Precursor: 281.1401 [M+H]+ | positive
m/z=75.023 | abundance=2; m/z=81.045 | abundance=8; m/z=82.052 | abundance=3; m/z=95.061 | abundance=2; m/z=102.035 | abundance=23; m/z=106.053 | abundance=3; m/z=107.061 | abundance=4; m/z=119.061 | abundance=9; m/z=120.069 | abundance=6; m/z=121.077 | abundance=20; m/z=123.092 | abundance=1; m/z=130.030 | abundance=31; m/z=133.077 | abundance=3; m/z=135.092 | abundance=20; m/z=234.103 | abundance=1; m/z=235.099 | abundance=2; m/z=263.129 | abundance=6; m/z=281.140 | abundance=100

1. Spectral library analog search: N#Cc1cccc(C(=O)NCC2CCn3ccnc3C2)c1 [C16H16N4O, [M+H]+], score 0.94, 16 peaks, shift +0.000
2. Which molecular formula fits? C16H16N4O
3. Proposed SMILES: N#Cc1ccc(C(=O)NCC2CCn3ccnc3C2)cc1
4. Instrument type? Bruker timsTOF Pro 2
5. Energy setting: stepped 20/40/60 eV
6. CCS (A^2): 171.3
